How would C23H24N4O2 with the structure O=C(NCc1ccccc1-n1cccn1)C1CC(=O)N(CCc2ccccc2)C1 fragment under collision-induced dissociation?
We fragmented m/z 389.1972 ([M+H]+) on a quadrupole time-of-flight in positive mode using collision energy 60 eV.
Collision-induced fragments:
* 77.039   8 [C6H5+]
* 79.054   6 [C6H7+]
* 103.055   16 [C8H7+]
* 105.070   58 [C8H9+]
* 117.058   30 [C8H7N+]
* 128.050   3 [C9H6N+]
* 128.062   3 [C10H8+]
* 130.066   100 [C9H8N+]
* 134.097   3 [C9H12N+]
* 140.050   4 [C10H6N+]
* 156.069   9 [C10H8N2+]
* 157.077   61 [C10H9N2+]
